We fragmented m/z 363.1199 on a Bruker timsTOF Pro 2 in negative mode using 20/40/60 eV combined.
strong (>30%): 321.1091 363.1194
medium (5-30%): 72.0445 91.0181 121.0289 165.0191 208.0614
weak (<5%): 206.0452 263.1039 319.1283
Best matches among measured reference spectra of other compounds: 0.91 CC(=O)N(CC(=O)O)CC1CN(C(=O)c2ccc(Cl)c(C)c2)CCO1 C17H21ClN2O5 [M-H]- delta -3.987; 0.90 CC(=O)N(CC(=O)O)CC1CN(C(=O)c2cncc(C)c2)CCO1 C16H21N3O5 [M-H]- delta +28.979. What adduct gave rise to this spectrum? [M-H]-. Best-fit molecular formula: C17H20N2O7. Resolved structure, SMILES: C1C(CN(CC(=O)O)C(C)=O)OCCN1C(=O)c1ccc2c(c1)OCO2.
